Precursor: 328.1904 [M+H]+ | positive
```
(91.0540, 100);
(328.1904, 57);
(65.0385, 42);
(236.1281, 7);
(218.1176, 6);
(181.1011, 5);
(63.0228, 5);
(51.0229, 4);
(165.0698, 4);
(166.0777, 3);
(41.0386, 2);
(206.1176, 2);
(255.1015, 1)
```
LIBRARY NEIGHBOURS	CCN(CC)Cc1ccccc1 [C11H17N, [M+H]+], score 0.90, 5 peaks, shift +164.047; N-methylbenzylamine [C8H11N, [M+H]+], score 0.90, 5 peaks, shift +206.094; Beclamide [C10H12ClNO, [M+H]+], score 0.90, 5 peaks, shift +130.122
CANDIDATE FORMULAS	C20H25NO3 (-1.0 ppm), C13H31ClN3O2P (-3.4 ppm), C14H31Cl2N3O (-4.0 ppm); 15 CHNOPSFCl formulas within 5 ppm
FORMULA	C20H25NO3
FRAGMENTS	236.1281 C13H18NO3+; 218.1176 C13H16NO2+; 91.0540 C7H7+; 51.0229 C4H3+
DIAGNOSTIC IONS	91.0540 = benzyl/tropylium
GROUPS	alcohol, tertiary amine, benzene ring, morpholine
SMILES	OCC1CN(Cc2ccccc2)CC(COCc2ccccc2)O1
NAME	((2R,6S)-4-benzyl-6-(benzyloxymethyl)morpholin-2-yl)methanol
INSTRUMENT	Orbitrap ID-X, MSn scans merged into one pseudo-MS2
COLLISION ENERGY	stepped or merged NCE 20/30/40/60
